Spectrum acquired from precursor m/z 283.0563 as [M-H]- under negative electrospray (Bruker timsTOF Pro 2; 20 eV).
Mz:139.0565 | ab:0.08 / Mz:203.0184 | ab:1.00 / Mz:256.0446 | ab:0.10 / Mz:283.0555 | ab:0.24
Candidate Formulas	C13H17O3PS (-0.1 ppm), C12H13FN2O3S (+1.7 ppm), C11H12N2O7 (-3.1 ppm), C12H16N2O2S2 (-6.1 ppm), C10H17ClO7 (-9.5 ppm); 46 CHNOPSFCl formulas within 10 ppm
Formula	C12H13FN2O3S
Smiles	C(#N)C1(NS(=O)(=O)c2ccc(OC)c(F)c2C)CC1
